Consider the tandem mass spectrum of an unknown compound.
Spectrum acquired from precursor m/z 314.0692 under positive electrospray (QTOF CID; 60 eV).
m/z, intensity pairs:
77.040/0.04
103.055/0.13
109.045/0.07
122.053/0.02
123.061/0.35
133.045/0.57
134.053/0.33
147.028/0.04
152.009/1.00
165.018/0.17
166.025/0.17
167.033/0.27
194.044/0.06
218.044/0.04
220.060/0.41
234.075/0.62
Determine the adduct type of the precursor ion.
[M+H]+
Molecular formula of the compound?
C14H16FNO2S2
SMILES:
Cc1sc(C(C)(C)S(C)(=O)=O)nc1-c1ccc(F)cc1
